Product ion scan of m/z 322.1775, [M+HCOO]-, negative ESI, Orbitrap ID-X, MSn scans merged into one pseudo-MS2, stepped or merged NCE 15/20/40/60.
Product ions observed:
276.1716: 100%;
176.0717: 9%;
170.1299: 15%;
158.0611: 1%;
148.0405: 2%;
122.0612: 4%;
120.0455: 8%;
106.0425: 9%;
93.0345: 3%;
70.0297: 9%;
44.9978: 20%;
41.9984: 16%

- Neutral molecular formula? C15H23N3O2
- Proposed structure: CC(C(=O)NCc1cccc(O)c1)N1CCN(C)CC1
